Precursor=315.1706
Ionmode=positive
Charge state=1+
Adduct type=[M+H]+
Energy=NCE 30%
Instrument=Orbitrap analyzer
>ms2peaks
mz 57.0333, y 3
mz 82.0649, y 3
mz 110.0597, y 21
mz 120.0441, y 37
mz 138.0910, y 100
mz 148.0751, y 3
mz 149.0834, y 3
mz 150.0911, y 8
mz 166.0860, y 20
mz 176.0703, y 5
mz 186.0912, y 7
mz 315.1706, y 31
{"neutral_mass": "314.1630", "formula": "C18H22N2O3", "smiles": "CCc1noc(CC)c1CC(=O)N1c2ccccc2OCC1C"}
